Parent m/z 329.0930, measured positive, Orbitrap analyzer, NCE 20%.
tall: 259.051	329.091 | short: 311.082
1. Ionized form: [M+H]+
2. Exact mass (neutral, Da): 328.0857
3. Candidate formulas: C15H15F3N2OS (0.0 ppm), C9H14F6N2O4 (-0.2 ppm), C11H14FN6O3P (+2.5 ppm); 44 CHNOPSFCl formulas within 5 ppm
4. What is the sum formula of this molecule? C15H15F3N2OS
5. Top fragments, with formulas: 259.051 C11H10F3N2S+
6. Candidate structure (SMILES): N(C(=O)C(C)C)c1ncc(Cc2cccc(C(F)(F)F)c2)s1
